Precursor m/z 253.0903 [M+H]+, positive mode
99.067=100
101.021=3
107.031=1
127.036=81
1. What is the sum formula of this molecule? C11H10F2N4O
2. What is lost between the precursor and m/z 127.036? C4H6N4O
3. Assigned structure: Cn1cnnc1NC(=O)Cc1ccc(F)cc1F
4. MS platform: Bruker timsTOF Pro 2
5. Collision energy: 40 eV
